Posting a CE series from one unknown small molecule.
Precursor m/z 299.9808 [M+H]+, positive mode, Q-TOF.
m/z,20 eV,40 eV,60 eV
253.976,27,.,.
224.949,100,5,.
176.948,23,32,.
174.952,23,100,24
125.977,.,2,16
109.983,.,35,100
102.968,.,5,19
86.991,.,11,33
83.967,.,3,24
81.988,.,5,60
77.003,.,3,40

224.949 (C6H3F2O3S2+) dominates at low energy and 109.983 (C5H2OS+) at high energy.
Peak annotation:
253.976 C7H6F2NO3S2+; 224.949 C6H3F2O3S2+; 174.952 C5H3O3S2+; 109.983 C5H2OS+
Which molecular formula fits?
C8H7F2NO5S2
Structure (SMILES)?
O=C(O)CNC(=O)c1sccc1S(=O)(=O)C(F)F
